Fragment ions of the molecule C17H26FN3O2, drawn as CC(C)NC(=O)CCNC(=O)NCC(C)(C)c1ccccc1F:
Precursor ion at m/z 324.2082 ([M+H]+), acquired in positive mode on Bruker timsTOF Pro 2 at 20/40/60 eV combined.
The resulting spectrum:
102.092 2
109.046 27
113.108 4
114.092 17
115.051 5
131.119 100
151.093 4
157.098 29
168.119 14
265.136 17
324.210 7
Collision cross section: 180.2
